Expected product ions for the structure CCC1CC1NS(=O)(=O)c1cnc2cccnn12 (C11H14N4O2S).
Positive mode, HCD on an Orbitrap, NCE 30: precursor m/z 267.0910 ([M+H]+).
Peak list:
56.0494 = 4; 67.0541 = 3; 84.0807 = 7; 97.0396 = 2; 119.0478 = 11; 120.0556 = 100; 166.0071 = 7; 184.0178 = 5; 199.0285 = 68; 267.0912 = 33
